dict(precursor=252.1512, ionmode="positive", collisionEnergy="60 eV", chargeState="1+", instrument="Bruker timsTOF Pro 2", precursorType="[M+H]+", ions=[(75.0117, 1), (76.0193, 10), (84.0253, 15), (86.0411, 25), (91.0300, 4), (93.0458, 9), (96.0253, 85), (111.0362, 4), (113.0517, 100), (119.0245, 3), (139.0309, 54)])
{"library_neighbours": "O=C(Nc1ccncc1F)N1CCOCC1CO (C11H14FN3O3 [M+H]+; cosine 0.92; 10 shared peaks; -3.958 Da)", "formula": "C13H18FN3O", "smiles": "O=C(Nc1cncc(F)c1)NC1CCCCCC1"}
